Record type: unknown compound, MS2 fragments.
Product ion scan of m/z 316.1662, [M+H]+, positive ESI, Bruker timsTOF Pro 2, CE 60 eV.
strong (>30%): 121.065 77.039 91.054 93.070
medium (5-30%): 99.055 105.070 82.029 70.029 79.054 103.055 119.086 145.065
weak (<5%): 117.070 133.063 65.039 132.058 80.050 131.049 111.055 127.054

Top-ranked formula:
C17H21N3O3
What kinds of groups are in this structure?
urea, benzene ring
Translate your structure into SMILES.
c1(CNC(=O)NCc2ccc(C)cc2OCC2CC2)ccon1
